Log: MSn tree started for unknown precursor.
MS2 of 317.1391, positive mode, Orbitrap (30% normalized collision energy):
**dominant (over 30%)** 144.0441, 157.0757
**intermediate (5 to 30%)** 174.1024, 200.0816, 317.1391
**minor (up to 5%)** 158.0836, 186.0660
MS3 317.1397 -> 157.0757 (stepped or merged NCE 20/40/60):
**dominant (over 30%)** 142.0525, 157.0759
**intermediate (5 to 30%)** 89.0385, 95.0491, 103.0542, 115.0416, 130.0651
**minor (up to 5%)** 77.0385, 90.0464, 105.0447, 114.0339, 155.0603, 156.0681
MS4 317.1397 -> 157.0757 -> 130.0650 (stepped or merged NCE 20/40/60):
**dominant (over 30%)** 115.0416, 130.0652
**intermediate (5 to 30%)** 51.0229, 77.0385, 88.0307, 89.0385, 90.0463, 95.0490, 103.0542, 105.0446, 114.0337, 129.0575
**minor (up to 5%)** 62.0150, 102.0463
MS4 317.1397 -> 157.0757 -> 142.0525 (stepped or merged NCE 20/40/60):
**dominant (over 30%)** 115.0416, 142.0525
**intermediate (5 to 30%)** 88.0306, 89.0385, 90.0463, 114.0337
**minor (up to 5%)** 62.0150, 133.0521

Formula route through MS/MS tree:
C19H17N4O+ -(C9H8N2O)-> C10H9N2+ -(CHN)-> C9H8N+
C19H17N4O+ -(C9H8N2O)-> C10H9N2+ -(CH3)-> C9H6N2+
1. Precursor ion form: [M+H]+
2. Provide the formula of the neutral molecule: C19H16N4O
3. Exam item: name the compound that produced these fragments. 1h-indole-7-carboxylic acid,[(1-methyl-1h-indol-3-yl)methylene]hydrazide
4. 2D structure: O=C(NN=Cc1cn(C)c2ccccc12)c1cccc2cc[nH]c12
